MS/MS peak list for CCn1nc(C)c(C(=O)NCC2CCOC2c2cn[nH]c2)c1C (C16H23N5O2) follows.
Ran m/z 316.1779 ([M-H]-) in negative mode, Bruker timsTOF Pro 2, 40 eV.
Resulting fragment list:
peak_mz;norm. int. (%);label
81.046;11;C4H5N2-
107.062;29;C6H7N2-
137.072;100;C7H9N2O-
